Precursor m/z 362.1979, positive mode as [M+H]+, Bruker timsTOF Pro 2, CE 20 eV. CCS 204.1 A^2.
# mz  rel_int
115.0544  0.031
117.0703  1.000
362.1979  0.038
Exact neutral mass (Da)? 361.1903
Which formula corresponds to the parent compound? C21H23N5O
Assign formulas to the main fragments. 117.0703 C9H9+, 115.0544 C9H7+
IHD? 13
Give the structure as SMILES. Cc1[nH]nc2ncc(C(=O)N3CCN(CC=Cc4ccccc4)CC3)cc12
Compound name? 1-{3-methyl-2H-pyrazolo[3,4-b]pyridine-5-carbonyl}-4-(3-phenylprop-2-en-1-yl)piperazine
